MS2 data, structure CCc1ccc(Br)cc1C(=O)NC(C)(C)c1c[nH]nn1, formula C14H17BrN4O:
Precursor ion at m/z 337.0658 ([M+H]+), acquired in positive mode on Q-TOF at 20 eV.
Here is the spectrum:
low abundance (up to 5%) | 80.051 184.996 [C8H10Br+] 100.076
less abundant (5 to 30%) | 337.067 [C14H18BrN4O+]
abundant (over 30%) | 110.072 [C5H8N3+] 210.976 [C9H8BrO+] 228.002 [C9H11BrNO+] 82.066
Collision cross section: 175.3
